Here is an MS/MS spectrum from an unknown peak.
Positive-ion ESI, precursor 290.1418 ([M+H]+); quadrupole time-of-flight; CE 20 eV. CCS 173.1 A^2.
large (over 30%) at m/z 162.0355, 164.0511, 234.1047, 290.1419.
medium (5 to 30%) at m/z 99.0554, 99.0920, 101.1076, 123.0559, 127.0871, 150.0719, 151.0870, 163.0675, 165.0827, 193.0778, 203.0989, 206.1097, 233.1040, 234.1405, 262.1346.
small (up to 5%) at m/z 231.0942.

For [M+H]+ the neutral molecule weighs 290.1418 - 1.0073 = 289.1345.
My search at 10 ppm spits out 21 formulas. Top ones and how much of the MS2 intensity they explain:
C13H23NO4S -0.9 ppm, 59%
C6H18ClF2N9 +1.2 ppm, 74%
C11H17F2N5O2 -1.8 ppm, 44%
C14H16FN5O +2.2 ppm, 96%
C9H19N7O2S +8.4 ppm, 37%
The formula C14H16FN5O best accounts for the observed fragments, at +2.2 ppm and RDBE 9.
Proposed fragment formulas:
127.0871 C6H11N2O+, loss of C8H6FN3
101.1076 C5H13N2+, loss of C9H4FN3O
99.0920 C5H11N2+, loss of C9H6FN3O
99.0554 C4H7N2O+, loss of C10H10FN3
Give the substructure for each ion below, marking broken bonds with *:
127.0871 *C(=O)N(C)C1CCNC1
101.1076 *N(C)C1CCNC1
99.0920 *N(C)C1CCNC1
The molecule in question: 1-(4-fluorophenyl)-N-methyl-N-(pyrrolidin-3-yl)-1H-1,2,3-triazole-4-carboxamide (C14H16FN5O), SMILES CN(C(=O)c1cn(-c2ccc(F)cc2)nn1)C1CCNC1.
